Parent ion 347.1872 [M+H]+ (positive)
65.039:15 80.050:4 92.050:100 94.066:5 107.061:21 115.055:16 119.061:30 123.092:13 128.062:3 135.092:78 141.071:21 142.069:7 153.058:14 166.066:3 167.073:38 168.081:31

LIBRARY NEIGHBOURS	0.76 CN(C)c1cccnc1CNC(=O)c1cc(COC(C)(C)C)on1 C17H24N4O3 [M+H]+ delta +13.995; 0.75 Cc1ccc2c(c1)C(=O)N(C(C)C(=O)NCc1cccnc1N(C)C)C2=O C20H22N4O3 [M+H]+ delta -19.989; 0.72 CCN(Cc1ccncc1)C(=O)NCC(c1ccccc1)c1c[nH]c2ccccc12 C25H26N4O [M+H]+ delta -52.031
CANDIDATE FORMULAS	C13H24ClFN8 (+0.8 ppm), C21H22N4O (+1.6 ppm), C9H25F2N8O2P (-2.0 ppm), C15H29F3O3S (+2.8 ppm), C13H23FN6O4 (+9.9 ppm); 45 CHNOPSFCl formulas within 10 ppm
FORMULA	C21H22N4O
SMILES	c1(C(=O)NCc2ncccc2N(C)C)cncc(-c2ccc(C)cc2)c1
NAME	N-{[3-(dimethylamino)pyridin-2-yl]methyl}-5-(4-methylphenyl)pyridine-3-carboxamide
INSTRUMENT	Bruker timsTOF Pro 2
COLLISION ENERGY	60 eV
CCS	196.0
